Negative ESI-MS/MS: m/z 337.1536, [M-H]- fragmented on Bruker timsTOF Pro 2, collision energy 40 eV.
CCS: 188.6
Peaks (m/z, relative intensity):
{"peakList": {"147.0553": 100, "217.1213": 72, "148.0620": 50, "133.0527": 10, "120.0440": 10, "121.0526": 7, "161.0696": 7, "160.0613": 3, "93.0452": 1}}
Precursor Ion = C16H17N8O-
Formula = C16H18N8O
Rdbe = 12
Smiles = Cc1nc2cncc(N3CCN(C(=O)Nc4ccncc4)CC3)n2n1
